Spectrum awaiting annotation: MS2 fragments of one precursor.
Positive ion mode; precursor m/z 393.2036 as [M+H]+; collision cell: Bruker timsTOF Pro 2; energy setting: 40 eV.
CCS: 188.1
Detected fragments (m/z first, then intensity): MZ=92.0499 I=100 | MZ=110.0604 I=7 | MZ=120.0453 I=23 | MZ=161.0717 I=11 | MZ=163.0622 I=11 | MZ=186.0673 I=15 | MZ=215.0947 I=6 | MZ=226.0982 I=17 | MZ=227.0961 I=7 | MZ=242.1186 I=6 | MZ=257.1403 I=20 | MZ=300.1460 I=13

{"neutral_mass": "392.1961", "precursor_ion": "C21H25N6O2+", "formula": "C21H24N6O2", "groups": "amide; aniline nitrogen; pyridine; piperidine; pyrimidine", "smiles": "Cc1cccnc1C(=O)NC1(C2CCN(c3ncnc4onc(C)c34)CC2)CC1"}
